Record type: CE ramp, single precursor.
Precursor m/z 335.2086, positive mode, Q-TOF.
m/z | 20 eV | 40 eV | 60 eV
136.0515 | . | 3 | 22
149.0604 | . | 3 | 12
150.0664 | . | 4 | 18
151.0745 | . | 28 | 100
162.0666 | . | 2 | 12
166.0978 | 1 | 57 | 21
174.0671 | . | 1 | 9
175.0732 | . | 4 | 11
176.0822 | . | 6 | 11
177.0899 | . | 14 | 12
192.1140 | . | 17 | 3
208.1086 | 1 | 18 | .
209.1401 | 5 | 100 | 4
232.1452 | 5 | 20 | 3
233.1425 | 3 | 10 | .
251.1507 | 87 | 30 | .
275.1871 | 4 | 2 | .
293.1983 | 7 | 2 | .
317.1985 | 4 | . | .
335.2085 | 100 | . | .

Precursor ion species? [M+H]+. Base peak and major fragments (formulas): 251.1507 C12H19N4O2+; 232.1452 C13H18N3O+; 209.1401 C10H17N4O+; 208.1086 C10H14N3O2+; 192.1140 C10H14N3O+; 176.0822 C9H10N3O+; 166.0978 C8H12N3O+; 162.0666 C8H8N3O+. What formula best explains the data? C17H26N4O3. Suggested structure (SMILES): COc1ccc(NC(=O)CC(C)C)c(N2CCN(C(C)=O)CC2)n1.
